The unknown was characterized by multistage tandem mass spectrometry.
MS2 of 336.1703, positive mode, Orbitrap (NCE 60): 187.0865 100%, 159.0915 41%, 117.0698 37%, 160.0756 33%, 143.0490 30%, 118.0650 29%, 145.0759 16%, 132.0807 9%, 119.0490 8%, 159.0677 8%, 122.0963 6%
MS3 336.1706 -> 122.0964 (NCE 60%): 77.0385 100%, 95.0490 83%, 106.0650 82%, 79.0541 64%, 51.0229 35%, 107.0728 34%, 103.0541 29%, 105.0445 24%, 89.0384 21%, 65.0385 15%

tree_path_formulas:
C20H22N3O2+ -(C12H10N2O2)-> C8H12N+
Adduct:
[M+H]+
Which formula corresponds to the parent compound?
C20H21N3O2
2D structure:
Cc1ccc(-c2cc(=O)n(CC(=O)Nc3ccc(C)c(C)c3)[nH]2)cc1
Name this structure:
N-(3,4-DIMETHYLPHENYL)-2-[3-(4-METHYLPHENYL)-5-OXO-2,5-DIHYDRO-1H-PYRAZOL-1-YL]ACETAMIDE
